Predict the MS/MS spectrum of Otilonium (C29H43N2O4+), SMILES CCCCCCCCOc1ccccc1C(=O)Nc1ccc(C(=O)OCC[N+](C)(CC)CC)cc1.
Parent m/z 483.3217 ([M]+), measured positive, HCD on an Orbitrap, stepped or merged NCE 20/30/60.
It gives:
{{55.054, 193} = C4H7+|{69.070, 224} = C5H9+|{107.049, 367} = C7H7O+|{119.049, 300} = C8H7O+|{121.028, 966} = C7H5O2+|{131.049, 130} = C9H7O+|{145.065, 114} = C10H9O+|{164.070, 95} = C9H10NO2+|{165.055, 483}|{190.050, 80} = C10H8NO3+|{396.217, 999} = C24H30NO4+|{483.322, 405} = C29H43N2O4+}
